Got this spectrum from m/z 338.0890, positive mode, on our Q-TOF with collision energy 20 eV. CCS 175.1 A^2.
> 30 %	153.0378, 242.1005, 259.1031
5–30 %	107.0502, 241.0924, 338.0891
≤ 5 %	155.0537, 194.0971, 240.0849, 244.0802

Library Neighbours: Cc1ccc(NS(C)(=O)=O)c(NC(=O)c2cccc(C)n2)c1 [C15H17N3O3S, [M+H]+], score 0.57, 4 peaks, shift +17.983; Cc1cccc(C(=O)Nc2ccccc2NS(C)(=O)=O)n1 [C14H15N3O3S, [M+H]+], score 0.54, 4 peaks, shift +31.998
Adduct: [M+H]+
Formula: C16H19NO3S2
Fragments: 259.1031 C15H17NOS+, 242.1005 C15H16NS+, 153.0378 C8H9OS+
Smiles: CN(Cc1ccc(S(C)=O)cc1)c1ccccc1S(C)(=O)=O
Name: N-[(4-methanesulfinylphenyl)methyl]-2-methanesulfonyl-N-methylaniline
